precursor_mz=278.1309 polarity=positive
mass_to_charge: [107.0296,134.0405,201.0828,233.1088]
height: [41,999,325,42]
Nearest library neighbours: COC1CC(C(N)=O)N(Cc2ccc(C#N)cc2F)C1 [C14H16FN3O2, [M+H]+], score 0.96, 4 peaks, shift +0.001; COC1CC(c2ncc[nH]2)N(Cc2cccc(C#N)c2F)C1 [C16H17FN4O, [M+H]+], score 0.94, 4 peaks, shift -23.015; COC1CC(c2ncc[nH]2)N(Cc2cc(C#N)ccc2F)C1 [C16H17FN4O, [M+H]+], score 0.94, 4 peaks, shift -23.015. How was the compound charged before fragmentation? [M+H]+. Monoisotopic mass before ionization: 277.1227. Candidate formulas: C11H17F2N3O3 (-0.6 ppm), C13H21ClFNO2 (-3.1 ppm), C14H16FN3O2 (+3.5 ppm); 19 CHNOPSFCl formulas within 10 ppm. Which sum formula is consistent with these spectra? C14H16FN3O2. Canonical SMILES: c1(CN2CC(OC)CC2C(N)=O)cc(C#N)ccc1F. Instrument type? Bruker timsTOF Pro 2. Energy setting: 40 eV.
